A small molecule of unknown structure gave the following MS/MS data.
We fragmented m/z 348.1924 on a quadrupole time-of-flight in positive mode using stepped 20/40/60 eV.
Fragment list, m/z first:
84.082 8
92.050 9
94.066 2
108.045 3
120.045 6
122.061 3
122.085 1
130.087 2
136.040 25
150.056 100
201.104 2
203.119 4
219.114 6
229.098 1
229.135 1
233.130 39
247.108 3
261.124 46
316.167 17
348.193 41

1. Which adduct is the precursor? [M+H]+
2. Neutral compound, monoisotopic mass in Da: 347.1845
3. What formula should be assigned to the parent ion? C18H26N3O4+
4. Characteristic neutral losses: CH4O (methanol) to 316.167; C4H9NO (morpholine) to 261.124
5. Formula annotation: C18H25N3O4
6. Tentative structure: COc1nc(C)ccc1C(=O)N1CCCCC1C(=O)N1CCOCC1
